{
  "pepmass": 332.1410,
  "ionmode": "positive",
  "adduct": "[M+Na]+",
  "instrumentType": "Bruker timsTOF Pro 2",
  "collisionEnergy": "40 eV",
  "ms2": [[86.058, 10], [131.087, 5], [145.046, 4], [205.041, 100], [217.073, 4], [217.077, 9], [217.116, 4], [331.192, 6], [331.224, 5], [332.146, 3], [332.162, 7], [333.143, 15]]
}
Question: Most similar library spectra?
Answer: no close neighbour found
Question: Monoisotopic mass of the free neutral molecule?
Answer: 309.1511
Question: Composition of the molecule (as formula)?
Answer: C15H23N3O2S
Question: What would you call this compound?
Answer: N-(cyclopentylmethyl)-2-methyl-2-[(5-methyl-1,2-thiazol-3-yl)formamido]propanamide
Question: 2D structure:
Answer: Cc1cc(C(=O)NC(C)(C)C(=O)NCC2CCCC2)ns1
